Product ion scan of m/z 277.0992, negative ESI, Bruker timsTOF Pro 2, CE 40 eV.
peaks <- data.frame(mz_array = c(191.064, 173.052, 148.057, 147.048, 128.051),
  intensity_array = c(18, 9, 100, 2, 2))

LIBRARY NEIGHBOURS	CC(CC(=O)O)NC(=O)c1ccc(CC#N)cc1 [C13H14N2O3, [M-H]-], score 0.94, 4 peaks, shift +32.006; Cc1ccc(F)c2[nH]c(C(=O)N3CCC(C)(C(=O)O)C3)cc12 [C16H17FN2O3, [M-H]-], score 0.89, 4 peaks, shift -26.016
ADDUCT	[M-H]-
NEUTRAL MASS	278.1067
CANDIDATE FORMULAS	C14H15FN2O3 (-0.7 ppm), C17H14N2O2 (+3.4 ppm), C12H15ClN6 (+6.5 ppm), C8H17F3N2O5 (-8.9 ppm); 28 CHNOPSFCl formulas within 10 ppm
FORMULA	C14H15FN2O3
SMILES	Cc1cc(F)cc2[nH]c(C(=O)NCC(C)C(=O)O)cc12
